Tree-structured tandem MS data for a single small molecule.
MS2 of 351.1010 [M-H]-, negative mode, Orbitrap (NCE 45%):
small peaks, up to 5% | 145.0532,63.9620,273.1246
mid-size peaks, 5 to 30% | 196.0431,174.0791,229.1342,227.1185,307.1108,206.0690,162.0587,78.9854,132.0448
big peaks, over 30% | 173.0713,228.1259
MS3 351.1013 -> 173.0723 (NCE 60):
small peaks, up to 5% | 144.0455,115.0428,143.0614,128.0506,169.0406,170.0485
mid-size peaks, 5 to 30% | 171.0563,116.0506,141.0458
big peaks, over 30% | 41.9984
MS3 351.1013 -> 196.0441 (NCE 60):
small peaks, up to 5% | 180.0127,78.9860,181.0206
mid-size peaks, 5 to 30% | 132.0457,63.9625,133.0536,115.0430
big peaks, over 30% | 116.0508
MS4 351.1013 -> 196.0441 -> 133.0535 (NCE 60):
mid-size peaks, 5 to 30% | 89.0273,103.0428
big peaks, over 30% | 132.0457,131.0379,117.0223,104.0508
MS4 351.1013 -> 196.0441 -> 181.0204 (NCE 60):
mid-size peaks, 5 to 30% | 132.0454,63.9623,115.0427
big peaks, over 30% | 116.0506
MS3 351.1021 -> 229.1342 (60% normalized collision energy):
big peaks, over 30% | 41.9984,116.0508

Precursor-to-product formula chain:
C16H19N2O5S- -(C6H10O4S)-> C10H9N2O-
C16H19N2O5S- -(C7H9NO3)-> C9H10NO2S- -(CH3OS)-> C8H7NO-
C16H19N2O5S- -(C7H9NO3)-> C9H10NO2S- -(CH3)-> C8H7NO2S-
C16H19N2O5S- -(C2H2O4S)-> C14H17N2O-
Formula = C16H20N2O5S
Smiles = CS(=O)(=O)N1CCc2cc(C(=O)N3CCCC(C(=O)O)C3)ccc21
